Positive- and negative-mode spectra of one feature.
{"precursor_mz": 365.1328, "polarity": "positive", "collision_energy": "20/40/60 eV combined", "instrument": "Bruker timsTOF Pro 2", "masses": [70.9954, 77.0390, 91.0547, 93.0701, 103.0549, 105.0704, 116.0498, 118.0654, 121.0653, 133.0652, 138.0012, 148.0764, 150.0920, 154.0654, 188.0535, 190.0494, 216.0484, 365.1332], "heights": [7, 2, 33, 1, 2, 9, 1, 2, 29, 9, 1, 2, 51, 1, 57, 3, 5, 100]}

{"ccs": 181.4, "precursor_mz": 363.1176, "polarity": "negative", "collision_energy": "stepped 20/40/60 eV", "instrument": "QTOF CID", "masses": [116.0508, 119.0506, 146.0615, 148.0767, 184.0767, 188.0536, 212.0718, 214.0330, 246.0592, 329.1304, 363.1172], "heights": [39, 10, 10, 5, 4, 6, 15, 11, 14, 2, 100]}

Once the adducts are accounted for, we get 364.1255 from 365.1328 as [M+H]+; 364.1249 from 363.1176 as [M-H]-.
{"formula": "C21H20N2O2S", "fragments": "from the [M+H]+ precursor, 188.0535 C11H10NS+; 150.0920 C9H12NO+; 133.0652 C9H9O+; 121.0653 C8H9O+; 91.0547 C7H7+", "name": "2-(2-benzyl-1,3-thiazol-4-yl)-1-(7-hydroxy-1,2,3,4-tetrahydroisoquinolin-2-yl)ethan-1-one", "smiles": "O=C(Cc1csc(Cc2ccccc2)n1)N1CCc2ccc(O)cc2C1"}
